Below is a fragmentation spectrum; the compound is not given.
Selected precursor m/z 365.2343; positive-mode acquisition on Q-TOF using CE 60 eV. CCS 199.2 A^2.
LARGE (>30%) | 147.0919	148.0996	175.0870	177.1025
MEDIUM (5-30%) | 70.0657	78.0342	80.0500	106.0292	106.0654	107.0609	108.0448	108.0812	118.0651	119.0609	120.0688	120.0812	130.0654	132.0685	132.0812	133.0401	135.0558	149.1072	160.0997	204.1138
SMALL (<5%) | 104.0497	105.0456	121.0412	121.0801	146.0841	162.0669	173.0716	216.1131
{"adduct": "[M+H]+", "formula": "C22H28N4O", "groups": "amide; aniline nitrogen; benzene ring; pyridine; piperazine; pyrrolidine", "smiles": "CCC1CN(c2ccccc2)CCN1C(=O)c1ccc(N2CCCC2)nc1"}
